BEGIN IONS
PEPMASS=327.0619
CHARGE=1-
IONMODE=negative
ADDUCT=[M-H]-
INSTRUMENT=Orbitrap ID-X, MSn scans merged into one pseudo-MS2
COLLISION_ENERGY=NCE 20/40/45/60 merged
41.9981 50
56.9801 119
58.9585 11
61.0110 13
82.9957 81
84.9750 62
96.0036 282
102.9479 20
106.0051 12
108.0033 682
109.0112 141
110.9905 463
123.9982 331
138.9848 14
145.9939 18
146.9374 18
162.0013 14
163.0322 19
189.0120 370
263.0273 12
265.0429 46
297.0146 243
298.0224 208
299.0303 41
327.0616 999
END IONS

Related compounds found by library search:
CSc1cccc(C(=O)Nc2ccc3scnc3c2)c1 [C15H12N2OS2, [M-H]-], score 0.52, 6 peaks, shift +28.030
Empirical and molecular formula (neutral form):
C17H16N2OS2
What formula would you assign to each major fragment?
297.0146 C15H9N2OS2-; 189.0120 C9H5N2OS-; 108.0033 C6H4S-
Predicted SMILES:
s1c(C)nc2ccc(NC(=O)c3cccc(SCC)c3)cc12
